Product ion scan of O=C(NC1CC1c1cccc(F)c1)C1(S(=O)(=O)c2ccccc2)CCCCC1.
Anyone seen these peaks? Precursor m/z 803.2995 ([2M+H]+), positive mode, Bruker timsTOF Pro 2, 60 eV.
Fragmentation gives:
**Faint (≤ 5 %)** 145.0121
**Moderate (5–30 %)** 81.0699 [C6H9+], 109.0651 [C7H9O+], 143.0168, 262.1555
**Intense (> 30 %)** 125.0060 [C6H5OS+]
